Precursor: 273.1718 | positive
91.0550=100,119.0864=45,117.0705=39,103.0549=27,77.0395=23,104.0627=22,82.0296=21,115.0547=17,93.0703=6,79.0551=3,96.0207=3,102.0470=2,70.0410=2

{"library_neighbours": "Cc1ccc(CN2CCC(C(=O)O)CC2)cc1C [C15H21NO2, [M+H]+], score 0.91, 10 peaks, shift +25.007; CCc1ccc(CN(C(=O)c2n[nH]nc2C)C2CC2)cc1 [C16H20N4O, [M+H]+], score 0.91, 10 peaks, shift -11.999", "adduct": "[M+H]+", "formula": "C15H20N4O", "precursor_ion": "C15H21N4O+", "diagnostic_ions": "91.0550 = benzyl/tropylium; 77.0395 = phenyl", "rdbe": "8", "smiles": "CCn1nncc1C(=O)N(C)C(C)c1ccc(C)cc1", "instrument": "Bruker timsTOF Pro 2", "collision_energy": "60 eV", "ccs": "165.9"}
